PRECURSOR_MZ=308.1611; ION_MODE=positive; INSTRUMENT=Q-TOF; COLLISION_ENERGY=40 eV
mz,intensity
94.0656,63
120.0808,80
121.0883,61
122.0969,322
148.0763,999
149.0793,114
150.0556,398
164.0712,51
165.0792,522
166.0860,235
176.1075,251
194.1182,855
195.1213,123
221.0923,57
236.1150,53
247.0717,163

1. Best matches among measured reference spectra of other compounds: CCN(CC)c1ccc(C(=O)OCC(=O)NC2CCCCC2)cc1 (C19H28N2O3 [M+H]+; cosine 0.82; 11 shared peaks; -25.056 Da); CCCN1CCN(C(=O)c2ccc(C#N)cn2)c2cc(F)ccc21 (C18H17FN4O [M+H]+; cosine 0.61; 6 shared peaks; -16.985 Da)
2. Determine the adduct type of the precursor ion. [M+H]+
3. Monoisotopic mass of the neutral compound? 307.1532
4. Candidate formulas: C15H21N3O4 (+2.0 ppm), C10H21F4N3O3 (+6.2 ppm), C16H22FN3S (+6.4 ppm), C15H21F4NO (-6.8 ppm), C12H25N3O4S (-9.0 ppm); 22 CHNOPSFCl formulas within 10 ppm
5. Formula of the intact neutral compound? C15H21N3O4
6. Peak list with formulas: 247.0717 C12H11N2O4+, 194.1182 C11H16NO2+, 176.1075 C11H14NO+, 165.0792 C9H11NO2+, 148.0763 C9H10NO+, 122.0969 C8H12N+, 121.0883 C8H11N+, 120.0808 C8H10N+
7. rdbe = 7
8. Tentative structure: CCN(CC)c1ccc(C(=O)OC(C)C(=O)NC(N)=O)cc1
